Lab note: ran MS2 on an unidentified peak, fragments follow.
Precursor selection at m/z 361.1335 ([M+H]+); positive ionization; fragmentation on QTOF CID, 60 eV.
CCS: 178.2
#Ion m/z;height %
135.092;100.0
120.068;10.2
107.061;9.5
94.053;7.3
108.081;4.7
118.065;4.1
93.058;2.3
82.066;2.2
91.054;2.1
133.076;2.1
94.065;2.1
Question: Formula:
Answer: C17H20N4O3S
Question: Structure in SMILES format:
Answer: O=S(=O)(NCc1cn2c(n1)CCCC2)c1ccc2c(c1)C(=O)NCC2
